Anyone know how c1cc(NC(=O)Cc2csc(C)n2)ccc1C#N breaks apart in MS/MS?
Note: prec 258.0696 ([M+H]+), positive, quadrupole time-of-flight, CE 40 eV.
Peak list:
70.995 20
112.022 100 C5H6NS+
119.060 2 C7H7N2+
140.017 3 C6H6NOS+
